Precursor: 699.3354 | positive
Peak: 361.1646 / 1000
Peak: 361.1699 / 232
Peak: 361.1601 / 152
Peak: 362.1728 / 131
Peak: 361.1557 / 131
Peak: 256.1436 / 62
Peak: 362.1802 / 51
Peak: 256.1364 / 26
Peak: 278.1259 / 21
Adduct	[2M+Na]+
Formula	C19H22N4O2
Smiles	Cc1cc(CN2CCN(C(=O)CCc3ccc(C#N)cc3)CC2)no1
Name	4-(3-{4-[(5-methyl-1,2-oxazol-3-yl)methyl]piperazin-1-yl}-3-oxopropyl)benzonitrile
Instrument	Bruker timsTOF Pro 2
Collision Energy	20 eV
Ccs	265.2
